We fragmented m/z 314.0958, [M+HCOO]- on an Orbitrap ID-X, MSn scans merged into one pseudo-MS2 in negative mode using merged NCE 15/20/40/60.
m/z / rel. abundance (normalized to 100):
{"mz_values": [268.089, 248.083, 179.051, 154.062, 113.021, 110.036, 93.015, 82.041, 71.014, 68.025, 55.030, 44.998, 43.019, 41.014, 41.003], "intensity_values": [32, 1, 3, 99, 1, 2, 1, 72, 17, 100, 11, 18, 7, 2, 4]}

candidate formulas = C12H13F2N3O2 (+0.1 ppm), C7H19N5O2S2 (-1.6 ppm), C13H17FNO2P (-1.8 ppm), C9H20ClN3O2S (+4.2 ppm), C9H14F3N3O3 (-4.2 ppm); 11 CHNOPSFCl formulas within 5 ppm
formula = C12H13F2N3O2
fragments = 268.089 C12H12F2N3O2-, 154.062 C6H8N3O2-, 82.041 C3H4N3-, 71.014 C3H3O2-, 68.025 C2H2N3-, 43.019 C2H3O-
neutral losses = CH2O2 (formic acid from the adduct) to 268.089
smiles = CC(O)C(O)(Cn1cncn1)c1ccc(F)cc1F
